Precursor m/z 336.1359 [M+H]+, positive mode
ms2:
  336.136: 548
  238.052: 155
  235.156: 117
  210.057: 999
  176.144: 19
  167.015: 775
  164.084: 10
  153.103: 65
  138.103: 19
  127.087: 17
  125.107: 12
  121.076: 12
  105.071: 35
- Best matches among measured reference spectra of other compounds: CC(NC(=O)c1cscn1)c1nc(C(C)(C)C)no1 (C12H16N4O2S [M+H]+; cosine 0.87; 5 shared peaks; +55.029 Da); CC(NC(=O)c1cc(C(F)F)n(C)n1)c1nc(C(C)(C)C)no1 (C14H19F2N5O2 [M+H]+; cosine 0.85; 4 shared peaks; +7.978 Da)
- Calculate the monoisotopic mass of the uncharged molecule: 335.1281
- Which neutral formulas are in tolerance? C18H22ClNO3 (-0.6 ppm), C16H18FN3O4 (+1.5 ppm), C17H19F2N3S (+5.5 ppm); 57 CHNOPSFCl formulas within 10 ppm
- MolecularFormula: C16H18FN3O4
- Assign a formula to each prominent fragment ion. 210.057 C10H9FNO3+, 167.015 C8H4FO3+
- SMILES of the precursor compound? CC(NC(=O)c1ccc(C(=O)O)cc1F)c1nc(C(C)(C)C)no1
- Which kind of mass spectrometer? Bruker timsTOF Pro 2
- Which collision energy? 20 eV
- CCS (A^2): 180.5
